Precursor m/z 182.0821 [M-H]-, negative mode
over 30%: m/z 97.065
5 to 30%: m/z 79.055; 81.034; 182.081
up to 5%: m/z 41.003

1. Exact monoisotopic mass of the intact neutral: 183.0895
2. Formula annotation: C9H13NO3
3. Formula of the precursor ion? C9H12NO3-
4. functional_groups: carboxylic acid
5. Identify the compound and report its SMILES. Cc1noc(C)c1C(C)(C)C(=O)O
6. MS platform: Orbitrap ID-X
7. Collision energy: 30% (normalized)
